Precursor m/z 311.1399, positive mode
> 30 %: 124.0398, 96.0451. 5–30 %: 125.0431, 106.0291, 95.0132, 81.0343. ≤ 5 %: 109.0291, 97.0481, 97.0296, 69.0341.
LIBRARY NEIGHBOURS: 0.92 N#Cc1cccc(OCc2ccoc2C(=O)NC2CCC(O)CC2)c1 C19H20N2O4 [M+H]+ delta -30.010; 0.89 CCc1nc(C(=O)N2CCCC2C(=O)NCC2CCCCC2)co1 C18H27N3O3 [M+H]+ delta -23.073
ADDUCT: [M+H]+
NEUTRAL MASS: 310.1317
FORMULA: C18H18N2O3
PRECURSOR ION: C18H19N2O3+
SMILES: N#Cc1cccc(OCc2ccoc2C(=O)NC2CCCC2)c1
INSTRUMENT: Bruker timsTOF Pro 2
COLLISION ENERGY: 60 eV
CCS: 181.0
